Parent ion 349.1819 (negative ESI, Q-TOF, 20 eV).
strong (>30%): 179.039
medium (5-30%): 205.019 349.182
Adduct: [M-H]-
Formula: C16H26N6OS
Smiles: CC(C)CC(CN(C)C)NC(=O)NCc1nc(-c2cccs2)n[nH]1
